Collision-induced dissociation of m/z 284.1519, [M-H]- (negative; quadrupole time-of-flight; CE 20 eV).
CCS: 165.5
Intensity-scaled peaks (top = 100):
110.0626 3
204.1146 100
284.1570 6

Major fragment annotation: 204.1146 C11H14N3O-, 110.0626 C6H8NO-. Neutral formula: C15H19N5O. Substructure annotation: amide; tertiary amine; pyridine; piperidine; imidazole. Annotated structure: c1(CN2CCCC(C(=O)Nc3ccccn3)C2)ncc[nH]1. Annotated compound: 1-[(1H-imidazol-2-yl)methyl]-N-(pyridin-2-yl)piperidine-3-carboxamide.
